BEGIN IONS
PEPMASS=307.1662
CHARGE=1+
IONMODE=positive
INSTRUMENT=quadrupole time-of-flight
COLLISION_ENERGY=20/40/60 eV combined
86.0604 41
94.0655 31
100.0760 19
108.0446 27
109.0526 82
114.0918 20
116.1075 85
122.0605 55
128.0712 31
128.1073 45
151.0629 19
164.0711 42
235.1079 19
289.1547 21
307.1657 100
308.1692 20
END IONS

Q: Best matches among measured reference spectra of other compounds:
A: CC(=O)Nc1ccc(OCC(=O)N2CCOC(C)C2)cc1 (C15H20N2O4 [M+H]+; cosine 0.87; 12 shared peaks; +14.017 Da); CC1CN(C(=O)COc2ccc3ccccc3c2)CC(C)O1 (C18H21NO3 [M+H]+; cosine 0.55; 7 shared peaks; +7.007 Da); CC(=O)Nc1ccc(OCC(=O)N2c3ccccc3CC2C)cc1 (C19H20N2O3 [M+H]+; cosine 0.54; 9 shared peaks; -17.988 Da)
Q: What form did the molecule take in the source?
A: [M+H]+
Q: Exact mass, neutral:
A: 306.1580
Q: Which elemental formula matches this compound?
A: C16H22N2O4
Q: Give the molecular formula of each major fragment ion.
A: 164.0711 C9H10NO2+; 128.1073 C7H14NO+; 122.0605 C7H8NO+; 116.1075 C6H14NO+; 109.0526 C6H7NO+
Q: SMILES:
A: CCC1CN(C(=O)COc2ccc(NC(C)=O)cc2)CCO1
